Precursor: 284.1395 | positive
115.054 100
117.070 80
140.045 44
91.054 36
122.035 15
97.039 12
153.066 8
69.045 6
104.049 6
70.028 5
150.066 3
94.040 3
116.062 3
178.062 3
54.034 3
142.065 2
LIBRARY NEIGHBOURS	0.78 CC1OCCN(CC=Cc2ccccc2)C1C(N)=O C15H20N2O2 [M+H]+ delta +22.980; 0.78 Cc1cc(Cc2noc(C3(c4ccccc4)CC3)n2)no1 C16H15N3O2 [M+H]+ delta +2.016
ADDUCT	[M+H]+
FORMULA	C16H17N3O2
FRAGMENTS	140.045 C5H6N3O2+; 122.035 C5H4N3O+; 117.070 C9H9+; 115.054 C9H7+; 91.054 C7H7+
RDBE	10
SMILES	c1nc(NC2(c3ccccc3)CC2)ncc1C(=O)OCC
INSTRUMENT	Orbitrap ID-X
COLLISION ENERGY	NCE 60
